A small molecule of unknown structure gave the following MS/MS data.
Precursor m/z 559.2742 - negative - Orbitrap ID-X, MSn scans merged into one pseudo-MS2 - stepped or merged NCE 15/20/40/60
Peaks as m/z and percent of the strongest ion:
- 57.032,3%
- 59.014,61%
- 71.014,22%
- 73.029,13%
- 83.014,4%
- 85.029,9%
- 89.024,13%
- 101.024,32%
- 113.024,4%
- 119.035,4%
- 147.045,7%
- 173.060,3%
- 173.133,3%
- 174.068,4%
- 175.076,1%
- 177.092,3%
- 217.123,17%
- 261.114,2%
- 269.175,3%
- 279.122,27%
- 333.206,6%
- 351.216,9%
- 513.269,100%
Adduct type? [M+HCOO]-. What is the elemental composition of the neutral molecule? C26H42O10. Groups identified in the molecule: carboxylic acid; alcohol; glycoside; epoxide. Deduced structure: C1CCC2(C)C(CC(O)C34CC(C)(CCOC5OC(CO)C(O)C(O)C5O)CCC23O4)C1(C)C(=O)O.
